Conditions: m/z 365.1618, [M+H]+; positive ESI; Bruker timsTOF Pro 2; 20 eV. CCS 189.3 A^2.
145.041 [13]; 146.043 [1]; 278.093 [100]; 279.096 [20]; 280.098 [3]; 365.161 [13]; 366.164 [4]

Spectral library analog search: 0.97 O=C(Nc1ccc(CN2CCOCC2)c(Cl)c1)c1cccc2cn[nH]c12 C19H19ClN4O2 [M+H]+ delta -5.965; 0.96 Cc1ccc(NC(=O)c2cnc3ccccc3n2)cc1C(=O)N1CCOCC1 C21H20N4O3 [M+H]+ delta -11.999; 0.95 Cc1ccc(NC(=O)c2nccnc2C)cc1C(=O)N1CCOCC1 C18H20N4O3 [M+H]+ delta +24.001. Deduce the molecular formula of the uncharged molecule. C20H20N4O3. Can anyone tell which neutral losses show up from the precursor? C4H9NO (morpholine) to 278.093. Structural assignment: Cc1ccc(NC(=O)c2ncc3ccccn23)cc1C(=O)N1CCOCC1. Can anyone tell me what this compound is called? N-[4-methyl-3-(morpholine-4-carbonyl)phenyl]imidazo[1,5-a]pyridine-3-carboxamide.
